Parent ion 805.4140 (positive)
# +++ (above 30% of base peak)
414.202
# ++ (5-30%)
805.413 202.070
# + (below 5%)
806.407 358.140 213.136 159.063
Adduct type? [2M+Na]+
Determine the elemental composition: C21H25N7O
Fragment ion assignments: 414.202 C21H25N7NaO+; 358.140 C17H17N7NaO+; 202.070 C7H9N5NaO+
Which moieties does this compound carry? amide, benzene ring, imidazole
Assigned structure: c1cn(Cc2ccccc2)c(C2N(C(=O)c3nc4n(n3)CCCN4)CC2(C)C)n1
Instrument: Bruker timsTOF Pro 2
Collision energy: stepped 20/40/60 eV
Collision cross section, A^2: 280.9
